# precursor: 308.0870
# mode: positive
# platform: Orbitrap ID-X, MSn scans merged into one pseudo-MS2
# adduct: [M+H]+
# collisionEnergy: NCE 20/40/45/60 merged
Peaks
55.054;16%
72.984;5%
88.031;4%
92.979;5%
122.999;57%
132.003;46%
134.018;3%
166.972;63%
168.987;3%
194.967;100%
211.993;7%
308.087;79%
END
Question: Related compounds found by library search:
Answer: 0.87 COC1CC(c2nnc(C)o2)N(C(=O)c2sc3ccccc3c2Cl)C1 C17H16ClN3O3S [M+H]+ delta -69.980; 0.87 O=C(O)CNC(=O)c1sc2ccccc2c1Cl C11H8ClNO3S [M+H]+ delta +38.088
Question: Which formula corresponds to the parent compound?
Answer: C16H18ClNOS
Question: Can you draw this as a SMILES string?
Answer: CC1CCCC(C)N1C(=O)c1sc2ccccc2c1Cl
Question: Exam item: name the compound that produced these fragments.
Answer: 1-[(3-chloro-1-benzothien-2-yl)carbonyl]-2,6-dimethylpiperidine
